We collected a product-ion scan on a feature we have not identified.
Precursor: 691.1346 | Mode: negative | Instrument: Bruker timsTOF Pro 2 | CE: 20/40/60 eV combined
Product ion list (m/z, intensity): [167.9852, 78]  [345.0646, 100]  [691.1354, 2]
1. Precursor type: [2M-H]-
2. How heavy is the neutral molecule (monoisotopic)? 346.0711
3. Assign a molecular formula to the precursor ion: C26H25F6N8O4S2-
4. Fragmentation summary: 167.9852 C3HF3N3S-
5. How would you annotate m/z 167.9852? C3HF3N3S-
6. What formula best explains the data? C13H13F3N4O2S
7. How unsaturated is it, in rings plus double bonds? 8
8. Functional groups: alcohol, urea, benzene ring, trifluoromethyl
9. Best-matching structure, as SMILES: O=C(Nc1nnc(C(F)(F)F)s1)NC(CO)Cc1ccccc1
